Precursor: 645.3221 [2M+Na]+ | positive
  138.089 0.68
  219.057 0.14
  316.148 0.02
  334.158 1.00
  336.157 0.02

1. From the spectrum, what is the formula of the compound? C15H25N3O2S
2. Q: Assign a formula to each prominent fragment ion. 138.089 C6H13NNaO+
3. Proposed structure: CCc1nc(CCNC(=O)N2CCC(C)C2CO)sc1C
4. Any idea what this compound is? N-[2-(4-ethyl-5-methyl-1,3-thiazol-2-yl)ethyl]-2-(hydroxymethyl)-3-methylpyrrolidine-1-carboxamide
5. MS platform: Bruker timsTOF Pro 2
6. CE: 60 eV
7. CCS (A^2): 248.8
